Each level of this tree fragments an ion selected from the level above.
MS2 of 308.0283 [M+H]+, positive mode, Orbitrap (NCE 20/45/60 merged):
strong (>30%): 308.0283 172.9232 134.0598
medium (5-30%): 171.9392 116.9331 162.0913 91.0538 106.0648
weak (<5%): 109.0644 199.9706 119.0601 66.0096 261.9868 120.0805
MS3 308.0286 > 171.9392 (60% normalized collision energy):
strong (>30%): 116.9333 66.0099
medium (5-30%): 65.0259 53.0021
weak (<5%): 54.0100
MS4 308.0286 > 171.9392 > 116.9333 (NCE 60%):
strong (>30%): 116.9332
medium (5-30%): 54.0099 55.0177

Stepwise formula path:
C14H15BrNO2+ -(C9H12O)-> C5H3BrNO+ -(C2HNO)-> C3H2Br+
Question: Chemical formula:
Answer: C14H14BrNO2
Question: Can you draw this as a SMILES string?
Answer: c1cc(Br)oc1C(=O)N(CC)c1cccc(C)c1
